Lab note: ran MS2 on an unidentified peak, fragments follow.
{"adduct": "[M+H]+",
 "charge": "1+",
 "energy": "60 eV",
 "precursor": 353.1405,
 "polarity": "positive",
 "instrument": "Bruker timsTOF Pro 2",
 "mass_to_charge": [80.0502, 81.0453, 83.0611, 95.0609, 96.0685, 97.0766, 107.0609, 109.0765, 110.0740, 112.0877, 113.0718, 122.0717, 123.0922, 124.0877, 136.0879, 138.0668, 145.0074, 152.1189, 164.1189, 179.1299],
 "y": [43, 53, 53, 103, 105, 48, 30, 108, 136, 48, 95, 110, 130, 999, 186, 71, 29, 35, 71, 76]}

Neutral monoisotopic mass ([M+H]+): 353.1405 - 1.0073 = 352.1332 Da
Mass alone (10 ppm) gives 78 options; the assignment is C14H20N6O3S, error +4.2 ppm, RDBE 8.
Which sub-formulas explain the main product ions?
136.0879 C7H10N3+, loss of C7H11N3O3S
124.0877 C6H10N3+, loss of C8H11N3O3S
123.0922 C7H11N2+, loss of C7H10N4O3S
122.0717 C6H8N3+, loss of C8H13N3O3S
109.0765 C6H9N2+, loss of C8H12N4O3S
96.0685 C5H8N2+, loss of C9H13N4O3S
95.0609 C5H7N2+, loss of C9H14N4O3S
Rough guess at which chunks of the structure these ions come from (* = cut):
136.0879 *CCN(*)c1cc(C)nn1C
124.0877 *CN(*)c1cc(C)nn1C
122.0717 *CN(*)c1cc(C)nn1C
96.0685 *c1cc(C)nn1C
Solution: N-[1-(1,3-dimethyl-1H-pyrazol-5-yl)-2-oxopiperidin-3-yl]-1-methyl-1H-pyrazole-5-sulfonamide (C14H20N6O3S), SMILES Cc1cc(N2CCCC(NS(=O)(=O)c3ccnn3C)C2=O)n(C)n1.
